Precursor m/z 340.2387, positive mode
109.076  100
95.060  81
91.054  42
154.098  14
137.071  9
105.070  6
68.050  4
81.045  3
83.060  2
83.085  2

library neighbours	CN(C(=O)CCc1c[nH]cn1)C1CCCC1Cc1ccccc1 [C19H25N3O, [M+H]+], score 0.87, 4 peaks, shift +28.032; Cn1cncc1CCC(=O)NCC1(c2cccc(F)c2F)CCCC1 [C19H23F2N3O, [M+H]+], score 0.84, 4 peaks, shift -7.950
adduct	[M+H]+
formula	C21H29N3O
fragments	154.098 C7H12N3O+, 137.071 C7H9N2O+, 109.076 C6H9N2+, 105.070 C8H9+, 95.060 C5H7N2+, 91.054 C7H7+, 81.045 C4H5N2+
diagnostic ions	91.054 = benzyl/tropylium
smiles	Cn1cncc1CCC(=O)NC(CC1CCCCC1)c1ccccc1
name	N-(2-cyclohexyl-1-phenylethyl)-3-(1-methyl-1H-imidazol-5-yl)propanamide
instrument	Bruker timsTOF Pro 2
collision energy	60 eV
ccs	190.1
